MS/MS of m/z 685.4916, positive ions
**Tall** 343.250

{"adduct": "[2M+H]+", "formula": "C20H30N4O", "fragments": "343.250 C20H31N4O+", "instrument": "Bruker timsTOF Pro 2", "collision_energy": "20 eV", "ccs": "264.9"}
